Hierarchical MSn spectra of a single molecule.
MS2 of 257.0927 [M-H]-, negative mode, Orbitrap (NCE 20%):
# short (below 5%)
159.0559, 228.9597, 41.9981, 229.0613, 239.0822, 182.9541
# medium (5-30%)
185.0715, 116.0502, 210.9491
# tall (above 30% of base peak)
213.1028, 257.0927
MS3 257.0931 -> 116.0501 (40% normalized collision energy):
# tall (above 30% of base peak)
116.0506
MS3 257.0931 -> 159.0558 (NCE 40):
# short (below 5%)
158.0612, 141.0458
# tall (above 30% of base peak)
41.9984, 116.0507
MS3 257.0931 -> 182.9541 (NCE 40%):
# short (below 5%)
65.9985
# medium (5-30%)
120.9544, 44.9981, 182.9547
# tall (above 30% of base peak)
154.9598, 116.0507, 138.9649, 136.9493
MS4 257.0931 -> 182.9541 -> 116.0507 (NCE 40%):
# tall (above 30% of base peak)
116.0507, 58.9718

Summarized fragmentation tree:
C14H13N2O3- -(C6H7NO3)-> C8H6N-
C14H13N2O3- -(C5H6O2)-> C9H7N2O-
{"formula": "C14H14N2O3", "smiles": "O=C(NC1(C(=O)O)CCC1)c1cc2ccccc2[nH]1"}
